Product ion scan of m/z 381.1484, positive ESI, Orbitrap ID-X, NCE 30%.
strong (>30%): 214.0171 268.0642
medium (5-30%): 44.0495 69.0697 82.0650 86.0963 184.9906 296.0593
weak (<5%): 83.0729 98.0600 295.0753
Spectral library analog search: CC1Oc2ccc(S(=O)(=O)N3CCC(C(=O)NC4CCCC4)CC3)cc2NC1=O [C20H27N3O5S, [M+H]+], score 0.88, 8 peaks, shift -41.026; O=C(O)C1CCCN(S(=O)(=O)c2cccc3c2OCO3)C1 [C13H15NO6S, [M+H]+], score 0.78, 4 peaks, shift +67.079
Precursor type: [M+H]+
Empirical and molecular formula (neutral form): C18H24N2O5S
Proposed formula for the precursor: C18H25N2O5S+
Fragment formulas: 296.0593 C13H14NO5S+, 268.0642 C12H14NO4S+, 214.0171 C8H8NO4S+
Inferred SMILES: C=CCC(C)NC(=O)C1CCN(S(=O)(=O)c2ccc(C(=O)O)cc2)CC1
